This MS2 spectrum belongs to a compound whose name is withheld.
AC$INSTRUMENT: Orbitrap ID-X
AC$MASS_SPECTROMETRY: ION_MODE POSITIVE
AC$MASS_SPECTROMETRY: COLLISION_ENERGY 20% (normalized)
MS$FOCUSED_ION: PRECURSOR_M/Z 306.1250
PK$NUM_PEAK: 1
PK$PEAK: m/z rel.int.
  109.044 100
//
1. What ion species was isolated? [M+H]+
2. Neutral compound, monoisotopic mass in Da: 305.1176
3. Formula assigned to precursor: C15H17FN3O3+
4. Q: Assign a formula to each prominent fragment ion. 109.044 C7H6F+
5. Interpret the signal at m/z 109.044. C7H6F+
6. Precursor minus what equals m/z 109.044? C8H11N3O3
7. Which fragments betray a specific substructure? 109.044 = fluorobenzyl
8. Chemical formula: C15H16FN3O3
9. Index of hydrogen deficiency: 9
10. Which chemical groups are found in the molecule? ester, amide, benzene ring, pyrazole, aryl fluoride
11. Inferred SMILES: c1c(C(=O)NCc2cccc(F)c2)nn(C)c1C(=O)OCC
